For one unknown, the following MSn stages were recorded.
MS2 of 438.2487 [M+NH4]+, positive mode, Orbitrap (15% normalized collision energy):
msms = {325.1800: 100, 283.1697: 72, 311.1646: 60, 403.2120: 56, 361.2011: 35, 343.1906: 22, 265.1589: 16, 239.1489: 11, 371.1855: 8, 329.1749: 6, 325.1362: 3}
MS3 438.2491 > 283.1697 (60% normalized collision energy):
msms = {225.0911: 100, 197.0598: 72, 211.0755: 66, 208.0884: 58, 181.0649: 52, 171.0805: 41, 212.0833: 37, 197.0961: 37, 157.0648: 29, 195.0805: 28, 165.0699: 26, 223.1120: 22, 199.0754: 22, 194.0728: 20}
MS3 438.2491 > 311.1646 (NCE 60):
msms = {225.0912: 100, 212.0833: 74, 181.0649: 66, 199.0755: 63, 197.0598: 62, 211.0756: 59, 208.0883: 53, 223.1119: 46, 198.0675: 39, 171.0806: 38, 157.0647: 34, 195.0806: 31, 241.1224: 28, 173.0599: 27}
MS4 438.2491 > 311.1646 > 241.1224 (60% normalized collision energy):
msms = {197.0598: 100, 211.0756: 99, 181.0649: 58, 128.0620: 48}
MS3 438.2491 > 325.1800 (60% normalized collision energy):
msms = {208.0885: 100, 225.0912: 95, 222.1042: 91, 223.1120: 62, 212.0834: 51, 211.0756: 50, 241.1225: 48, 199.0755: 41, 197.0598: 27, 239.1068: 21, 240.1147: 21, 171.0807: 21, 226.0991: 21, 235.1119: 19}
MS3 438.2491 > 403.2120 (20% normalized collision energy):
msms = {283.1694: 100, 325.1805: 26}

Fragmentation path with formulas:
C23H36NO7+ -(C4H13NO5)-> C19H23O2+
C23H36NO7+ -(C3H13NO4)-> C20H23O3+ -(C4H6O)-> C16H17O2+
C23H36NO7+ -(C2H11NO4)-> C21H25O3+
C23H36NO7+ -(H5NO)-> C23H31O6+
FORMULA	C23H32O7
CLASS	Lipids and lipid-like molecules > Prenol lipids > Diterpenoids
SMILES	OC1c2cc(C(C)C)c(O)cc2C2(C)C(O)CCC(C)(C(=O)OC)C2C1OC(C)=O
